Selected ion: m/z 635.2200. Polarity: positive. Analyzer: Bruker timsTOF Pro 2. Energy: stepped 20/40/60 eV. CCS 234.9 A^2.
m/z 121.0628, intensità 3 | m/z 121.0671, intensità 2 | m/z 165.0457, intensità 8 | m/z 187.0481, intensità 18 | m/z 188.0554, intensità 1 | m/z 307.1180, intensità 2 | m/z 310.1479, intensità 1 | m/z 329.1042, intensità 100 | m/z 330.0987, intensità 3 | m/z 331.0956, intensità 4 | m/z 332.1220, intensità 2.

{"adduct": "[2M+Na]+", "formula": "C14H18N4O2S", "precursor_ion": "C28H36N8NaO4S2+", "groups": "amide; thiazole; pyrimidine", "smiles": "c1(CC(=O)Nc2nc(C(C)C)cs2)c(C)nc(C)[nH]c1=O"}
